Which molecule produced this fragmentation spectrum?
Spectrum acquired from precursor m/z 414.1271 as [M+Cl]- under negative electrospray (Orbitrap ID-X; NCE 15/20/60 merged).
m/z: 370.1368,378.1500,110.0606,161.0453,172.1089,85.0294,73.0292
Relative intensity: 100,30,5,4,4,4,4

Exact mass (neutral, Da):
379.1591
Which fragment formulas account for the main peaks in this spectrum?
378.1500 C14H24N3O9-; 161.0453 C6H9O5-; 110.0606 C6H8NO-
Empirical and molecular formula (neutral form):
C14H25N3O9
Classification:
Carbohydrates and carbohydrate conjugates
Connectivity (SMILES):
CC1OC(OC2C(O)C(O)C(O)C(O)C2O)C(N)CC1N=C(N)C(=O)O
Name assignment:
Kasuminl
Q: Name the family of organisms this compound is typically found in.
Streptomycetaceae
